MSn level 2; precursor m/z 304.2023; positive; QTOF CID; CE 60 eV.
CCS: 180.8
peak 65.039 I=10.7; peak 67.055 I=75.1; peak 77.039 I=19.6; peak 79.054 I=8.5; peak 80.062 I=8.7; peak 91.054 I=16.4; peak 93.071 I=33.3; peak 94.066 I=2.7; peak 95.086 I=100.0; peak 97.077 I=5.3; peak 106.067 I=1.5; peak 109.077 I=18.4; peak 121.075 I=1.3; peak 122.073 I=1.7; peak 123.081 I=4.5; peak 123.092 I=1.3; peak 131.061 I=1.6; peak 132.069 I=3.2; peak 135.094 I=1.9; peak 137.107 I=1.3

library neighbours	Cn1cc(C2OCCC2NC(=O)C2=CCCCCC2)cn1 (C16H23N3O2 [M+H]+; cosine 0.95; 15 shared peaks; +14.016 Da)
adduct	[M+H]+
candidate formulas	C10H25N9S (-1.1 ppm), C17H25N3O2 (+1.1 ppm), C12H26ClN7 (+4.0 ppm), C13H21N9 (+10.0 ppm); 11 CHNOPSFCl formulas within 10 ppm
formula	C17H25N3O2
fragments	95.086 C7H11+; 93.071 C7H9+; 67.055 C5H7+
smiles	n1cc(C2OCCC2NC(=O)C2=CCCCCC2)c(C)n1C
name	N-[(2R,3S)-2-(1,5-dimethyl-1H-pyrazol-4-yl)oxolan-3-yl]cyclohept-1-ene-1-carboxamide
